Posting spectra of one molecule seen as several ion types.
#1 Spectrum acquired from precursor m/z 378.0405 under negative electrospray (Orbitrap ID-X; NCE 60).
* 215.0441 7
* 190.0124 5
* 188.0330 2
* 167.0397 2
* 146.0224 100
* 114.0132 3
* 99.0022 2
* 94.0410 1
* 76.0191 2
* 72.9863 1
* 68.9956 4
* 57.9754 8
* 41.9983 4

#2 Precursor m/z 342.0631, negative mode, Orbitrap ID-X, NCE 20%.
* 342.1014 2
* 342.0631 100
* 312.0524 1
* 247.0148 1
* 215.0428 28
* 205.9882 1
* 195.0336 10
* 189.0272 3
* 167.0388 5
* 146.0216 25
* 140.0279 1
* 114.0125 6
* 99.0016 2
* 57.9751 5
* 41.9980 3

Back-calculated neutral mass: 343.0711 from 378.0405 as [M+Cl]-, 343.0704 from 342.0631 as [M-H]-.
Formula	C13H12F3N5OS
Fragments	from the [M-H]- precursor, 195.0336 C7H7N4OS-; 114.0125 C3H4N3S-; 41.9980 CNO-
Smiles	FC(F)(F)c1ccc(C(=O)NC2CN(c3nnc(C)s3)C2)cn1
